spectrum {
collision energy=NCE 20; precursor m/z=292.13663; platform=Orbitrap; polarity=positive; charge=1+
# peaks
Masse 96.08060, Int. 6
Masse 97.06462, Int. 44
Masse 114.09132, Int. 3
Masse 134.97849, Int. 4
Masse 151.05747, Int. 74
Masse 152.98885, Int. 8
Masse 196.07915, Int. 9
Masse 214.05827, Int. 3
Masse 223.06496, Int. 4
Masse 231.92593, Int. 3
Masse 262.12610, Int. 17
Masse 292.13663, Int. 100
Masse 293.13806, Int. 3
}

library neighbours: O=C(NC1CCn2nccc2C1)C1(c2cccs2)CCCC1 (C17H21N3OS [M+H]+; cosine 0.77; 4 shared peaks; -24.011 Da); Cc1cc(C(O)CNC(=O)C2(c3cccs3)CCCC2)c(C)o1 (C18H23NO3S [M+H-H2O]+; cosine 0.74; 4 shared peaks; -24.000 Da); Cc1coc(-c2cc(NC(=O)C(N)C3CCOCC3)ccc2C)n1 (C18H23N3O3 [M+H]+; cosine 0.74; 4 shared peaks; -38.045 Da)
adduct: [M+H-H2O]+
candidate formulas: C16H23NO3S (+0.2 ppm), C6H19ClF3N9 (-1.6 ppm), C9H23N7OS2 (-2.0 ppm), C16H21ClFN3 (-2.9 ppm), C10H24N5O2PS (+3.5 ppm); 13 CHNOPSFCl formulas within 5 ppm
formula: C16H23NO3S
rdbe: 6
groups: amide; alcohol; thiophene
smiles: O=C(NCC1(O)CCOCC1)C1(c2cccs2)CCCC1
